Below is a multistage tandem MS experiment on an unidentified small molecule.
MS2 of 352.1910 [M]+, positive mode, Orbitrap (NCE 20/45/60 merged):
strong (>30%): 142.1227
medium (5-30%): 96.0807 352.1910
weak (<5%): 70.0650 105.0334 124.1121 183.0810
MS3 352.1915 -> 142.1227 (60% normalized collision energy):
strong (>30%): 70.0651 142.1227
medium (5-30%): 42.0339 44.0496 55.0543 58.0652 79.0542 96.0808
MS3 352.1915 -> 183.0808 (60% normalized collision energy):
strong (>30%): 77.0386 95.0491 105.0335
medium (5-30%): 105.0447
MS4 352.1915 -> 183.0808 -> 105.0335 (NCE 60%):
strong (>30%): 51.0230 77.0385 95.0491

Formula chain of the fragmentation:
C22H26NO3+ -(C14H10O2)-> C8H16NO+
C22H26NO3+ -(C9H15NO2)-> C13H11O+ -(C6H6)-> C7H5O+
{"formula": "C22H26NO3+", "class": "Benzenoids > Benzene and substituted derivatives > Diphenylmethanes", "smiles": "C[N+]12CCC(CC1)C(OC(=O)C(O)(c1ccccc1)c1ccccc1)C2"}
